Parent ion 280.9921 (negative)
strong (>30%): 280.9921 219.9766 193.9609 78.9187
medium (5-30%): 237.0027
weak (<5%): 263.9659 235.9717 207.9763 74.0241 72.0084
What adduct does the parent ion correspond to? [M-H]-
What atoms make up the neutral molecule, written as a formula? C11H11BrN2O2
What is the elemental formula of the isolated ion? C11H10BrN2O2-
Peak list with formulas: 237.0027 C10H10BrN2-, 219.9766 C10H7BrN-, 207.9763 C9H7BrN-, 193.9609 C8H5BrN-, 78.9187 Br-, 74.0241 C2H4NO2-
Hallmark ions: 78.9187 = bromide, 74.0241 = glycinate
What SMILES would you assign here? NC(Cc1c[nH]c2cc(Br)ccc12)C(=O)O
Which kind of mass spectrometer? Orbitrap ID-X, MSn scans merged into one pseudo-MS2
Collision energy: merged NCE 20/30/40/60
